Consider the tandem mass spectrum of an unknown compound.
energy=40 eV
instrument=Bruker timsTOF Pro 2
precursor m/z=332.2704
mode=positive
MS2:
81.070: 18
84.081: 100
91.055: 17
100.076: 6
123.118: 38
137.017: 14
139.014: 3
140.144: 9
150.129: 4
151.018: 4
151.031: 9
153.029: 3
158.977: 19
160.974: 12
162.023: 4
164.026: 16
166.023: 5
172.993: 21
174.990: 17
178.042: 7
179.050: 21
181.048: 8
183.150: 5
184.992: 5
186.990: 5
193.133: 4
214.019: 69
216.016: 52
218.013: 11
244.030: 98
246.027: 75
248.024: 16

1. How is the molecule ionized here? [M+H]+
2. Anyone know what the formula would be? C20H33N3O
3. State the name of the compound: 3-(4-phenylbutan-2-yl)-1-(2,2,6,6-tetramethylpiperidin-4-yl)urea
4. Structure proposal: CC(CCc1ccccc1)NC(=O)NC1CC(C)(C)NC(C)(C)C1
